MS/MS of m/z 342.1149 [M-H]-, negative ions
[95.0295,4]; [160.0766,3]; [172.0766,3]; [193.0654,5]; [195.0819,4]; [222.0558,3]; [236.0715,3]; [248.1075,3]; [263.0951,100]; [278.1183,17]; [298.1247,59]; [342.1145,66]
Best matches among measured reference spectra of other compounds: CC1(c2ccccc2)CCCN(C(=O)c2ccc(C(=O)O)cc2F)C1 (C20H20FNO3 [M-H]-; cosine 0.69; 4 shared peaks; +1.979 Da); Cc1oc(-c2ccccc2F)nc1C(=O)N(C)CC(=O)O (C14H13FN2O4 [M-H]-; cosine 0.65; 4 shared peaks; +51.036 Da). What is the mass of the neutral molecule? 343.1220. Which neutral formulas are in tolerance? C19H18FNO4 (+0.6 ppm), C10H21N3O10 (-1.5 ppm), C11H25N3O5S2 (-4.0 ppm), C14H21N3O5S (+5.8 ppm); 65 CHNOPSFCl formulas within 10 ppm. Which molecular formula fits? C19H18FNO4. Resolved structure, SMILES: c1(CN(C(=O)c2ccc(C(=O)O)cc2F)C2CC2)ccccc1OC. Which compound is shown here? 4-{cyclopropyl[(2-methoxyphenyl)methyl]carbamoyl}-3-fluorobenzoic acid. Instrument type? Bruker timsTOF Pro 2. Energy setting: 20 eV. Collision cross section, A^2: 208.6.
